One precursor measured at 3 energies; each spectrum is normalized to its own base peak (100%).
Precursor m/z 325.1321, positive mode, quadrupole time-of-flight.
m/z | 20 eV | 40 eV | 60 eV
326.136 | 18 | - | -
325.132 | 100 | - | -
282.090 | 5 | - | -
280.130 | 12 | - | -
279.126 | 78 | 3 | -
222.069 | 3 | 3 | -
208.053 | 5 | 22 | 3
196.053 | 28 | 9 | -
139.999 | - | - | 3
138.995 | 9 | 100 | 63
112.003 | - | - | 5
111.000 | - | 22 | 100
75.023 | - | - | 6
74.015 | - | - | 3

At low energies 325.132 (C16H22ClN2O3+) dominates the spectrum; 111.000 (C6H4Cl+) does so at high energies.
Question: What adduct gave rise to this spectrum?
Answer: [M+H]+
Question: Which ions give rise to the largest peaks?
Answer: 279.126 C15H20ClN2O+; 208.053 C11H11ClNO+; 196.053 C10H11ClNO+; 138.995 C7H4ClO+; 111.000 C6H4Cl+
Question: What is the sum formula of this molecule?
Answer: C16H21ClN2O3
Question: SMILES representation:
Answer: CCC(C(=O)O)N1CCCN(C(=O)c2cccc(Cl)c2)CC1
